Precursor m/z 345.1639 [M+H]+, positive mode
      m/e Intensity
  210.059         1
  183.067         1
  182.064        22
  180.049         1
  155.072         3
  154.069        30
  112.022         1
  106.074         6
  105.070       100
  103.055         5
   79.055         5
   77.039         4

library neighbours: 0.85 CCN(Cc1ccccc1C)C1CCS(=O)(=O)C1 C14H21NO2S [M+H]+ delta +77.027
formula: C19H24N2O2S
groups: amide, benzene ring, thiazole
smiles: Cc1ccccc1CN(C)C(=O)Cn1c2c(sc1=O)CC(C)CC2
instrument: Bruker timsTOF Pro 2
collision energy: 40 eV
ccs: 177.4
